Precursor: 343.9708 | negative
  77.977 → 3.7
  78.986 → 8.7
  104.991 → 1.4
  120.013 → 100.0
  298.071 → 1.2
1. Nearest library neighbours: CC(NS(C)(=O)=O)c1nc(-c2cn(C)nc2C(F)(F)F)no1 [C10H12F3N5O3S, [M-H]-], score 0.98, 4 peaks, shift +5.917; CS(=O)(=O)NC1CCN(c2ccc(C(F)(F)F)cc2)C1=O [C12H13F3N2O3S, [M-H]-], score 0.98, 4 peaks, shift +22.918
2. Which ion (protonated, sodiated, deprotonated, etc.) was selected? [M-H]-
3. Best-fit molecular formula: C11H12BrN3O3S
4. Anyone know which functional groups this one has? sulfonamide, benzene ring, aryl bromide
5. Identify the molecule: N-{1-[3-(4-bromophenyl)-1,2,4-oxadiazol-5-yl]ethyl}methanesulfonamide
6. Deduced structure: CC(NS(C)(=O)=O)c1nc(-c2ccc(Br)cc2)no1
7. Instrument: Bruker timsTOF Pro 2
8. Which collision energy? stepped 20/40/60 eV
9. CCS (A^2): 174.0
